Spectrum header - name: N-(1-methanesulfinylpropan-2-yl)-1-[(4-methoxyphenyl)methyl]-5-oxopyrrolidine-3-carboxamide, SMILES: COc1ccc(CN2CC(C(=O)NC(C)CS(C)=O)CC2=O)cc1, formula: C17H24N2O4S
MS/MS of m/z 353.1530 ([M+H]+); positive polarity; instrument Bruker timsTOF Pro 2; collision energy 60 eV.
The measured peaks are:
[77.0387,16%]; [78.0464,11%]; [91.0548,13%]; [106.0419,3%]; [121.0654,100%]
Collision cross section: 177.7
